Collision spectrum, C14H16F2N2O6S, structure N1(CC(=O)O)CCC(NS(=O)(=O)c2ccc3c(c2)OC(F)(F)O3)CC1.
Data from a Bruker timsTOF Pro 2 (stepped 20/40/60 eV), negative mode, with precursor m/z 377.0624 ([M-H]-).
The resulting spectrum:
ABUNDANT [over 30%] | 377.064 [C14H15F2N2O6S-]	333.074 [C13H15F2N2O4S-]
LESS ABUNDANT [5 to 30%] | 235.984 [C7H4F2NO4S-]	267.082 [C12H15N2O3S-]	220.973 [C7H3F2O4S-]	169.992 [C6H4NO3S-]
LOW ABUNDANCE [up to 5%] | 157.011 [C7H3F2O2-]	91.019 [C6H3O-]	92.027 [C6H4O-]	127.993	276.016 [C10H8F2NO4S-]	203.119	108.046
CCS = 180.3
